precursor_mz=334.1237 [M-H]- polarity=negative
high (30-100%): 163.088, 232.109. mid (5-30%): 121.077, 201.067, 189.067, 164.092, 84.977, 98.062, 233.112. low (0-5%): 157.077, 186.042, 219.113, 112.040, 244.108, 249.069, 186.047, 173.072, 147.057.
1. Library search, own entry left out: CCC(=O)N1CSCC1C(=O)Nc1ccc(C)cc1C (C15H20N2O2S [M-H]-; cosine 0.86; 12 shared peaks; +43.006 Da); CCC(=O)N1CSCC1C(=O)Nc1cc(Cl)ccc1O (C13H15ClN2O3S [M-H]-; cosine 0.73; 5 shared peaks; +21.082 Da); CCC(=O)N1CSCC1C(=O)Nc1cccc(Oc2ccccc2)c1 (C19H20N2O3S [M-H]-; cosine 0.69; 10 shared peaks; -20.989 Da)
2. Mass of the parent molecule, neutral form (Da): 335.1304
3. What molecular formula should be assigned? C16H21N3O3S
4. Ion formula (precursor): C16H20N3O3S-
5. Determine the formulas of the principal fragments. 232.109 C12H14N3O2-, 201.067 C11H9N2O2-, 189.067 C10H9N2O2-, 163.088 C9H11N2O-, 157.077 C10H9N2-, 121.077 C7H9N2-, 98.062 C5H8NO-, 84.977 C3HOS-
6. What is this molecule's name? N-(5-acetamido-2-methylphenyl)-3-propanoyl-1,3-thiazolidine-4-carboxamide
7. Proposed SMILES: c1cc(C)c(NC(=O)C2CSCN2C(=O)CC)cc1NC(C)=O
8. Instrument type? Bruker timsTOF Pro 2
9. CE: 40 eV
10. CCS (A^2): 182.1
